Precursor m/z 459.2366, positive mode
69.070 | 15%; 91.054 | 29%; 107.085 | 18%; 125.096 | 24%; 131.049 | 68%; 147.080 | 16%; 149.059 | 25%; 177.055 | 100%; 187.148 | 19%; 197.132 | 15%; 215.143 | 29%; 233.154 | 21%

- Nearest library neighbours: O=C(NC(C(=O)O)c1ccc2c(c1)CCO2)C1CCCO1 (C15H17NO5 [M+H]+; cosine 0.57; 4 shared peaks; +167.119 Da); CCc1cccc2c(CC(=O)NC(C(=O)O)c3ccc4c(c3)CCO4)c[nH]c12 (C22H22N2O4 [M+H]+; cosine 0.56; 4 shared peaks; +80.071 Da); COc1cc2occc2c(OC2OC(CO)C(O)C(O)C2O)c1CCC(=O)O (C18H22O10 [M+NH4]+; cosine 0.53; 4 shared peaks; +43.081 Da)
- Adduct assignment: [M+H]+
- Possible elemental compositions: C20H35N4O6P (-0.2 ppm), C18H37F2N4O3PS (+0.3 ppm), C21H34F4O6 (+0.4 ppm), C26H34O7 (-2.5 ppm); 77 CHNOPSFCl formulas within 5 ppm
- Chemical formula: C26H34O7
- Precursor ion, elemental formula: C26H35O7+
- Please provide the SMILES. COC1C(OC(=O)C=CC=CC=CC=CC(=O)O)CCC2(CO2)C1C1(C)OC1CC=C(C)C
- Common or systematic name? fumagillin
- Which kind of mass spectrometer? Orbitrap ID-X
- Energy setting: NCE 20
